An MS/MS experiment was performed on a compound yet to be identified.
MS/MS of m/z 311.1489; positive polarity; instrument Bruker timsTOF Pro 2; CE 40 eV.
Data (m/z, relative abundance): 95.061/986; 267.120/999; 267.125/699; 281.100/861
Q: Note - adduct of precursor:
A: [M+Na]+
Q: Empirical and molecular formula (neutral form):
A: C15H20N4O2
Q: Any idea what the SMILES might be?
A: Cn1cc(-c2c[nH]cc2C(=O)NC2CCCCC2O)cn1
